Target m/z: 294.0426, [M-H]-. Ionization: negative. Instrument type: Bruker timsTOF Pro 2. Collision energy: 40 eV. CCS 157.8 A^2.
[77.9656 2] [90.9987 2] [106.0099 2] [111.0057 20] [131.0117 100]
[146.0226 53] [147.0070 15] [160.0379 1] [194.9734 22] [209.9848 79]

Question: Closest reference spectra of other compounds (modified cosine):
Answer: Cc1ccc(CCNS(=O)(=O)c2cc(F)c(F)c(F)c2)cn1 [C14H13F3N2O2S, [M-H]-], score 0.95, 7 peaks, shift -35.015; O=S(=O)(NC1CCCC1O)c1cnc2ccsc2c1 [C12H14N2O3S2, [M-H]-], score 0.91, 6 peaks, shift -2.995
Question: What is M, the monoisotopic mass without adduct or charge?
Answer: 295.0490
Question: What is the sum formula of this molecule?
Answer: C11H12F3NO3S
Question: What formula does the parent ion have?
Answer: C11H11F3NO3S-
Question: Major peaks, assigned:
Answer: 209.9848 C6H3F3NO2S-; 194.9734 C6H2F3O2S-; 131.0117 C6H2F3-; 111.0057 C6HF2-
Question: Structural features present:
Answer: alcohol, sulfonamide, benzene ring, aryl fluoride
Question: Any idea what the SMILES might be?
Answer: O=S(=O)(NCC(O)C1CC1)c1cc(F)c(F)c(F)c1
